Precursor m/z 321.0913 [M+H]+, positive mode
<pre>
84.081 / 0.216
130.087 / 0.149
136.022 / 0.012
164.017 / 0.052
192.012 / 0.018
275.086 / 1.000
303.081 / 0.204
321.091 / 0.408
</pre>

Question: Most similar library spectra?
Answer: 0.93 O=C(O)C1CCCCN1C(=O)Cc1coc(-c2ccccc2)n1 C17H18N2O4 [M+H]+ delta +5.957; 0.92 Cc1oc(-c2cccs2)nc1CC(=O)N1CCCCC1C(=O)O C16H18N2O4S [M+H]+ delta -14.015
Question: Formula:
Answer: C15H16N2O4S
Question: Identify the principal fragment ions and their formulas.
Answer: 303.081 C15H15N2O3S+; 275.086 C14H15N2O2S+; 164.017 C8H6NOS+; 130.087 C6H12NO2+; 84.081 C5H10N+
Question: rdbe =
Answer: 9
Question: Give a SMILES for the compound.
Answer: O=C(O)C1CCCCN1C(=O)Cc1coc(-c2cccs2)n1
Question: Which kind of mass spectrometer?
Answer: Bruker timsTOF Pro 2
Question: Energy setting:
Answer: 20 eV
Question: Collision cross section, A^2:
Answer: 171.7
